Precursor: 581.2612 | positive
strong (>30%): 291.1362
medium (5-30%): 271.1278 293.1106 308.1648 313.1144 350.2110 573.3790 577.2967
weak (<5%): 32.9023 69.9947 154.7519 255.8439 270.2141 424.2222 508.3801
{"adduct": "[2M+H]+", "formula": "C15H18N2O4", "name": "2-[2-(4-methylphenoxy)propanoyl]-5-oxa-2,7-diazaspiro[3.4]octan-6-one", "smiles": "Cc1ccc(OC(C)C(=O)N2CC3(CNC(=O)O3)C2)cc1", "instrument": "Bruker timsTOF Pro 2", "collision_energy": "20 eV", "ccs": "233.7"}
